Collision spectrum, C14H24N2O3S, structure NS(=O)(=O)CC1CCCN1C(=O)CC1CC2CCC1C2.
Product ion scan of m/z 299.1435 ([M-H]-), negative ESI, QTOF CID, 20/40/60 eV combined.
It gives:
* mass=78.9736, i=0.188
* mass=79.9811, i=0.026
* mass=93.9969, i=0.418
* mass=163.0550, i=1.000
* mass=299.1436, i=0.867
CCS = 174.2
